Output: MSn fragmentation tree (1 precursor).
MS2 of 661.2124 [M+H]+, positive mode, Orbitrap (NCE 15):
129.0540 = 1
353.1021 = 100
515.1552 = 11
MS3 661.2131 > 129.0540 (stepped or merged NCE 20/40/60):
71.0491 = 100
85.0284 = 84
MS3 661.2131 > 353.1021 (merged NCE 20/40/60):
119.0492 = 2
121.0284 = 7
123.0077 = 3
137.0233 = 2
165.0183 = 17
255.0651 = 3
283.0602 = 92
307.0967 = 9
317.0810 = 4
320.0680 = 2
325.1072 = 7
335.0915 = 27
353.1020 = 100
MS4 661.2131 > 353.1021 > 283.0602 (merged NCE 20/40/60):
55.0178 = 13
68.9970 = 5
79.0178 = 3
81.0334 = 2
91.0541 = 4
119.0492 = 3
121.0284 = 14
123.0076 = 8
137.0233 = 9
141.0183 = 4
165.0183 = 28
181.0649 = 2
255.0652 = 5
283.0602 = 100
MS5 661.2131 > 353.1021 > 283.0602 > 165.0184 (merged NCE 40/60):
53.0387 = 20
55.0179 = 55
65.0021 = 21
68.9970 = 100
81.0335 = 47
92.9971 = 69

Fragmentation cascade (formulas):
C32H37O15+ -(C26H28O12)-> C6H9O3+
C32H37O15+ -(C12H20O9)-> C20H17O6+ -(C4H6O)-> C16H11O5+
1. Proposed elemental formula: C32H36O15
2. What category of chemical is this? Isoflavonoids / Isoflavans
3. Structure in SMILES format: c1oc2cc3c(c(O)c2c(=O)c1-c1ccc(O)cc1)C=CC(C)(COC1OC(COC2OC(C)C(O)C(O)C2O)C(O)C(O)C1O)O3
